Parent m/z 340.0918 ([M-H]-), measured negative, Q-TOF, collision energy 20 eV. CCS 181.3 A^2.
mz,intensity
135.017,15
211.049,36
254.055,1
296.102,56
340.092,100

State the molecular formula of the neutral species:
C15H14F3N3O3
Precursor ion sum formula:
C15H13F3N3O3-
Functional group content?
carboxylic acid; amide; benzene ring; pyrazole; trifluoromethyl
SMILES:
CC(C)(NC(=O)c1cccc(-n2nccc2C(F)(F)F)c1)C(=O)O
